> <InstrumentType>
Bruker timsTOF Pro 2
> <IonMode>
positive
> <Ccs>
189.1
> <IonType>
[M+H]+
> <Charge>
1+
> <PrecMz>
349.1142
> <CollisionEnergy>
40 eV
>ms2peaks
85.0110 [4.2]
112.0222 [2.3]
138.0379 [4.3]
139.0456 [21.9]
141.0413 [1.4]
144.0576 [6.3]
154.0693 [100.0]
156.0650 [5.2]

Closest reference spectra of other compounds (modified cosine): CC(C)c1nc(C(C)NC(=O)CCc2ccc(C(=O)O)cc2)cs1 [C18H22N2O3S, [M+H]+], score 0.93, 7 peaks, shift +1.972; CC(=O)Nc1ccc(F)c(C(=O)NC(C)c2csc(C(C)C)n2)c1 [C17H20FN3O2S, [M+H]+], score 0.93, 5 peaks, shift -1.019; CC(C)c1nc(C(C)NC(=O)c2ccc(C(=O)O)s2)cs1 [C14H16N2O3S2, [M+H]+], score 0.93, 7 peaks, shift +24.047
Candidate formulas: C18H21ClN2OS (+1.8 ppm), C12H22F2O7S (+4.3 ppm), C19H22ClO2P (+6.7 ppm); 98 CHNOPSFCl formulas within 10 ppm
What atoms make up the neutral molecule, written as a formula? C18H21ClN2OS
Note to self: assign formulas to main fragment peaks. 154.0693 C8H12NS+; 139.0456 C7H9NS+; 138.0379 C7H8NS+
Structure, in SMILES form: c1sc(C(C)C)nc1C(C)NC(=O)C1CC1c1cccc(Cl)c1
